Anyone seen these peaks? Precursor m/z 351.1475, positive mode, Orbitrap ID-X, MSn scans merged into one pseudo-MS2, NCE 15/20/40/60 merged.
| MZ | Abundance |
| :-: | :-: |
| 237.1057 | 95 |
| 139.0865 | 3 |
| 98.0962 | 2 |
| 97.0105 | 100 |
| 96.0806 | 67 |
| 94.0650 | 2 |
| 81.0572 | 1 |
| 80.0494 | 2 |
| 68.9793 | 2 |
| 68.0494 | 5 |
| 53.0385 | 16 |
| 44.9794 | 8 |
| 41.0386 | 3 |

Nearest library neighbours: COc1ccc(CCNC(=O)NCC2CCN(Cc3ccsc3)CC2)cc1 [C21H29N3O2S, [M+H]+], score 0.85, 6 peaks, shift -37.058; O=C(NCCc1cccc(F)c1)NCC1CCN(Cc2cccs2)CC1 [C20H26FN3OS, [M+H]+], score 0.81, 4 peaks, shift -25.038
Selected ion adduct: [M+H]+
State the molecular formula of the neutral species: C16H22N4O3S
Ion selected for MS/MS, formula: C16H23N4O3S+
Product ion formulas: 237.1057 C12H17N2OS+; 97.0105 C5H5S+; 96.0806 C6H10N+
How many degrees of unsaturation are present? 8
Contained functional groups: amide; methoxy; tertiary amine; piperidine; thiophene
What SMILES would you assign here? COCc1noc(C2CCCCN2CC(=O)NCc2cccs2)n1
